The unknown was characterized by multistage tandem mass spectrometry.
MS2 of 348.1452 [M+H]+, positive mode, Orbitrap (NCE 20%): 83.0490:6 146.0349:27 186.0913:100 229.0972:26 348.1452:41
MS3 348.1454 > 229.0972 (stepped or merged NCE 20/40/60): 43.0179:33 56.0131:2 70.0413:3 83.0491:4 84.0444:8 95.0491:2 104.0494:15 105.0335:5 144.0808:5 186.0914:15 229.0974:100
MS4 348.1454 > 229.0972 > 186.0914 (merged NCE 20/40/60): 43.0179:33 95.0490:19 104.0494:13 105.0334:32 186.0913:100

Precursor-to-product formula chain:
C19H18N5O2+ -(C6H5N3)-> C13H13N2O2+ -(CHNO)-> C12H12NO+
Formula: C19H17N5O2. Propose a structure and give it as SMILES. Cc1oc(-c2ccccc2)nc1CCNC(=O)c1cnn2ccncc12.
